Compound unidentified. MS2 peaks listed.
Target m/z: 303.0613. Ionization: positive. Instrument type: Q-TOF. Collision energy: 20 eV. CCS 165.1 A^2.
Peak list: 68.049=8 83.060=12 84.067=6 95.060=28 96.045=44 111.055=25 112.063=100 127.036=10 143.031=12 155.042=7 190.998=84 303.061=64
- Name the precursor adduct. [M+H]+
- Neutral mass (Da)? 302.0537
- Fragment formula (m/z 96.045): C5H6NO+
- Which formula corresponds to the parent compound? C12H12F2N2O3S
- Any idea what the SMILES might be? Cc1ccc(S(=O)(=O)NCCc2cnoc2)c(F)c1F
- What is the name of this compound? 2,3-difluoro-4-methyl-N-[2-(1,2-oxazol-4-yl)ethyl]benzene-1-sulfonamide
